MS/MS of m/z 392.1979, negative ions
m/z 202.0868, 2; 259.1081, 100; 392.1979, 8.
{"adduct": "[M-H]-", "neutral_mass": "393.2052", "candidate_formulas": "C23H27N3O3 (-0.2 ppm), C21H29F2N3S (+0.4 ppm), C16H32F4NO3P (-1.1 ppm), C16H24FN9O2 (+3.8 ppm); 32 CHNOPSFCl formulas within 5 ppm", "formula": "C23H27N3O3", "smiles": "CCc1ccccc1N1CC(C(=O)Nc2ccc(CC(=O)N(C)C)cc2)CC1=O", "instrument": "Orbitrap ID-X", "collision_energy": "NCE 20%"}
